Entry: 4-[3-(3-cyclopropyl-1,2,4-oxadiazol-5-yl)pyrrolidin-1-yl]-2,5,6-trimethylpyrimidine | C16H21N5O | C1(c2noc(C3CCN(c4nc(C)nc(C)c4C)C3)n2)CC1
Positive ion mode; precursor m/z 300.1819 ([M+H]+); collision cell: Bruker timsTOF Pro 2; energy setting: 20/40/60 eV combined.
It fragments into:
S (above 30% of base peak): 300.183 [C16H22N5O+]; 150.103 [C8H12N3+]; 197.165
M (5-30%): 96.081; 107.049; 218.129; 190.134 [C11H16N3+]; 109.077 [C6H9N2+]; 84.081; 77.039; 121.076 [C7H9N2+]
W (below 5%): 80.050; 113.108; 79.054; 68.050 [C4H6N+]; 200.119
Ion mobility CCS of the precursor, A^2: 175.0
